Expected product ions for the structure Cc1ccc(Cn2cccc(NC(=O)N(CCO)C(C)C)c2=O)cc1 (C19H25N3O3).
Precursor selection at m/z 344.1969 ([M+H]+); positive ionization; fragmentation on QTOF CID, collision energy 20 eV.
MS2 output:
(104.1074, 100) [C5H14NO+]
(241.0976, 70) [C14H13N2O2+]
(105.0705, 49) [C8H9+]
(215.1190, 12) [C13H15N2O+]
(344.1972, 3) [C19H26N3O3+]
Ion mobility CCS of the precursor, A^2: 187.7
